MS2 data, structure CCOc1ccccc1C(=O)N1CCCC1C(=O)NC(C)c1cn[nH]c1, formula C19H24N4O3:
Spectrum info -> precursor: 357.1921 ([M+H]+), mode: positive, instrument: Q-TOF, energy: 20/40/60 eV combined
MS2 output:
strong (>30%): 121.029 [C7H5O2+] 149.060 [C9H9O2+] 246.115
medium (5-30%): 77.038 [C6H5+] 95.057 95.060 [C5H7N2+] 121.065 [C8H9O+] 131.051 [C9H7O+] 218.119 [C13H16NO2+] 263.139 [C14H19N2O3+]
weak (<5%): 65.037 [C5H5+] 91.053 [C7H7+] 93.034 [C6H5O+] 93.069 [C7H9+] 103.052 [C8H7+] 219.118
